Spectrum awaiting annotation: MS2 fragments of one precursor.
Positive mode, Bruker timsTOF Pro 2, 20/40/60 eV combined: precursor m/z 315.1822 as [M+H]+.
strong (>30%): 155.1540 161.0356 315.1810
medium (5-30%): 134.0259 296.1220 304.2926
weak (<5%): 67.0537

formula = C17H22N4O2
smiles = CN1CCCC2(CCN(C(=O)c3cc(-c4ccoc4)n[nH]3)C2)C1
name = 2-[3-(furan-3-yl)-1H-pyrazole-5-carbonyl]-7-methyl-2,7-diazaspiro[4.5]decane
